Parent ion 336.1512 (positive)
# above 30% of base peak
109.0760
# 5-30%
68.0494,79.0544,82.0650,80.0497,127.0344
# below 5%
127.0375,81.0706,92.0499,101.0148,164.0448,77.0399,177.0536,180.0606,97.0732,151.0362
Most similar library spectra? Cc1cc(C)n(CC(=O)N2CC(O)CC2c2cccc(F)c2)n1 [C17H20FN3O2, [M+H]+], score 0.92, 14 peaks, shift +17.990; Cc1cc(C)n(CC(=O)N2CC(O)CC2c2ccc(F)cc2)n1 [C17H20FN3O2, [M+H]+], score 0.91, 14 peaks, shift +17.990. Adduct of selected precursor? [M+H]+. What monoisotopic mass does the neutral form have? 335.1445. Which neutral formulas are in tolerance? C17H19F2N3O2 (-1.8 ppm), C9H21ClF3N7O (-2.7 ppm), C13H15F2N9 (+6.2 ppm), C13H23FN3O4P (+8.7 ppm), C9H24ClF2N7S (-9.3 ppm); 44 CHNOPSFCl formulas within 10 ppm. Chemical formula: C17H19F2N3O2. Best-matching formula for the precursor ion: C17H20F2N3O2+. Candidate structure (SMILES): Cc1cc(C)n(CC(=O)N2CC(O)CC2c2ccc(F)c(F)c2)n1. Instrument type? Bruker timsTOF Pro 2. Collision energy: 60 eV. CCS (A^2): 174.6.
